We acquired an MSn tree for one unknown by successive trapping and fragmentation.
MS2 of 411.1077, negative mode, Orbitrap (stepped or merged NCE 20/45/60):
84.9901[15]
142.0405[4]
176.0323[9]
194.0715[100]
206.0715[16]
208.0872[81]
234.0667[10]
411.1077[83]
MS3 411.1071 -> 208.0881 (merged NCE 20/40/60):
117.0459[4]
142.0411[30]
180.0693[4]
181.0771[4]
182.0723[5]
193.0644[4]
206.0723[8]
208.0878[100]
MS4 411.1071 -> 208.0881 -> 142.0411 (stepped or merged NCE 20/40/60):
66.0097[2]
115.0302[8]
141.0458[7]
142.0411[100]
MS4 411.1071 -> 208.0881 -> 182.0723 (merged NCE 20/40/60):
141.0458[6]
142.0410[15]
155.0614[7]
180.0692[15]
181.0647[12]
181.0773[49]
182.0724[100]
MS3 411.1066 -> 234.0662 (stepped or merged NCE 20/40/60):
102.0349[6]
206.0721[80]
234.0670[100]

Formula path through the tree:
C21H14F3N4O2- -(C8H4F3NO2)-> C13H10N3- -(C5H6)-> C8H4N3-
C21H14F3N4O2- -(C8H4F3NO2)-> C13H10N3- -(C2H2)-> C11H8N3-
C21H14F3N4O2- -(C7H6F3NO)-> C14H8N3O-
1. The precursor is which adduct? [M-H]-
2. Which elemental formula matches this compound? C21H15F3N4O2
3. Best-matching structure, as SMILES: O=C(Cn1c(-c2ccccn2)nc2ccccc21)Nc1ccc(OC(F)(F)F)cc1
